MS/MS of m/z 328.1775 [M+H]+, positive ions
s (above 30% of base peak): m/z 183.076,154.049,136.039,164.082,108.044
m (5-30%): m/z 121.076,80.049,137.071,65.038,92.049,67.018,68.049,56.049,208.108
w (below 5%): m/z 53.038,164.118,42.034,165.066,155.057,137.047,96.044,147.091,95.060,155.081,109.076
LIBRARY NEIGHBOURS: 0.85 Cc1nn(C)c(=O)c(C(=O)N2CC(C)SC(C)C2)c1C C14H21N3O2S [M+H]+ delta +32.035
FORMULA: C17H21N5O2
FRAGMENTS: 67.018 C4H3O+; 56.049 C3H6N+; 53.038 C4H5+
SMILES: Cc1nn(C)c(=O)c(C(=O)N2CCN(c3ccccn3)CC2)c1C
INSTRUMENT: Orbitrap ID-X
COLLISION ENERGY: 60% (normalized)
